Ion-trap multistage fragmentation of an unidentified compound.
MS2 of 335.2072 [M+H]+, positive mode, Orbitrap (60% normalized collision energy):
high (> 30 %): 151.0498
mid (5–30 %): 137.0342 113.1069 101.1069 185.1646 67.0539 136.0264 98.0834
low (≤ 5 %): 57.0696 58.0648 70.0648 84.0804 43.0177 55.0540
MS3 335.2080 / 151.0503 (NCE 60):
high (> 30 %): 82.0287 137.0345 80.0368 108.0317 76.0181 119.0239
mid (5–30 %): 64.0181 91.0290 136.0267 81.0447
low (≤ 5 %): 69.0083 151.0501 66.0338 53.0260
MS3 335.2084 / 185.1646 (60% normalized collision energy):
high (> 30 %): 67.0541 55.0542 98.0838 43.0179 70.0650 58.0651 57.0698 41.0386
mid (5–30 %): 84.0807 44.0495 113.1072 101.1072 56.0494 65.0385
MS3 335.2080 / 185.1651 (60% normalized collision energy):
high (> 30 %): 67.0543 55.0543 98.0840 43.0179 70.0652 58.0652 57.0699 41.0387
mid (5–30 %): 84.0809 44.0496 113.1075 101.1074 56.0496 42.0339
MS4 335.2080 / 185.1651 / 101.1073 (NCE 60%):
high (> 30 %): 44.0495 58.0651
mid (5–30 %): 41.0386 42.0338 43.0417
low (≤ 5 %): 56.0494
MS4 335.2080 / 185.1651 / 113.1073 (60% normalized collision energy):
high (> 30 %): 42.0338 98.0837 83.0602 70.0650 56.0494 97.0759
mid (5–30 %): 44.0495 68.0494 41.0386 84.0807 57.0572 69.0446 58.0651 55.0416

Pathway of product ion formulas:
C17H27N4O3+, minus C10H20N2O gives C7H7N2O2+
C17H27N4O3+, minus C7H6N2O2 gives C10H21N2O+, minus C5H8O gives C5H13N2+
C17H27N4O3+, minus C7H6N2O2 gives C10H21N2O+, minus C4H8O gives C6H13N2+
Question: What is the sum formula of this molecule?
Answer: C17H26N4O3
Question: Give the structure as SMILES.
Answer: COc1cc(NC(=O)N2CCN(C3CCOCC3)CC2C)ccn1
